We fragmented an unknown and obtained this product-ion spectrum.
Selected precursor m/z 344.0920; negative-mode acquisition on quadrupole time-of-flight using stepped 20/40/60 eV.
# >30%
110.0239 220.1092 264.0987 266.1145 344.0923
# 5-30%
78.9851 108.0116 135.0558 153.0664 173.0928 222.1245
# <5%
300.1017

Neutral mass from [M-H]-: 344.0920 + 1.0073 = 345.0993 Da.
Of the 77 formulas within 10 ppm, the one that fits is C13H19N3O6S (-0.5 ppm, RDBE 6).
Fragment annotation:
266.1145 C12H16N3O4-, loss of CH2O2S
264.0987 C12H14N3O4-, loss of CH4O2S
220.1092 C11H14N3O2-, loss of C2H4O4S
110.0239 C5H4NO2-, loss of C8H14N2O4S
78.9851 CH3O2S-, loss of C12H15N3O4
Portions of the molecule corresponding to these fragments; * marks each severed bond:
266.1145 *N(CC(=O)O)CC1CN(C(=O)c2ccc[nH]2)CCO1
264.0987 *N(CC(=O)O)CC1CN(C(=O)c2ccc[nH]2)CCO1
220.1092 *CN(*)CC1CN(C(=O)c2ccc[nH]2)CCO1
110.0239 *C(=O)N1CCOC(*)C1
Correct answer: CS(=O)(=O)N(CC(=O)O)CC1CN(C(=O)c2ccc[nH]2)CCO1 with formula C13H19N3O6S
